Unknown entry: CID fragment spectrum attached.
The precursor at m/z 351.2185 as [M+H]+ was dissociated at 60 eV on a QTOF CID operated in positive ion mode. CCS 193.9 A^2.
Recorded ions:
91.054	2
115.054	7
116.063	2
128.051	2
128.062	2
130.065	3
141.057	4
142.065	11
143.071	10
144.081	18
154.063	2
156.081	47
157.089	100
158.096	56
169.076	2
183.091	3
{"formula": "C21H26N4O", "smiles": "Cc1ccc2cc(CN3CCN(Cc4c(C)noc4C)CC3)ccc2n1", "name": "6-({4-[(3,5-dimethyl-1,2-oxazol-4-yl)methyl]piperazin-1-yl}methyl)-2-methylquinoline"}
